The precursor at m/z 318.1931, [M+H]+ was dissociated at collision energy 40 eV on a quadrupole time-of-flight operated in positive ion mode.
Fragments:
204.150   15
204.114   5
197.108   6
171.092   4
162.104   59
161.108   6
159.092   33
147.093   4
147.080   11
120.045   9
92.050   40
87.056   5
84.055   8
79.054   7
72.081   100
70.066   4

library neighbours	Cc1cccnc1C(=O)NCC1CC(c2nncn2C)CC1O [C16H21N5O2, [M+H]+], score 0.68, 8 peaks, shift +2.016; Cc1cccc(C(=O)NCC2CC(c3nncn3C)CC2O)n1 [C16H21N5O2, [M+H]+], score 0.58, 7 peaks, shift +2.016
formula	C16H23N5O2
fragments	162.104 C9H12N3+; 159.092 C10H11N2+; 72.081 C4H10N+
smiles	CNC(=O)NCC(=O)Nc1ccc2ccn(CCN(C)C)c2c1
